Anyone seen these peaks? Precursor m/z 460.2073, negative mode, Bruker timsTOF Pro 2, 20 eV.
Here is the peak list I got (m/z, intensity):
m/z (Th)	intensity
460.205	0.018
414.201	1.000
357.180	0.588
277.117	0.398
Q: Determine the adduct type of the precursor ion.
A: [M+HCOO]-
Q: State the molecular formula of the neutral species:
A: C20H28F3N3O3
Q: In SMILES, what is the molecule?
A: CCc1cc(C(=O)N(CC(=O)NC)CC2CCC(C(F)(F)F)CC2)cn(C)c1=O
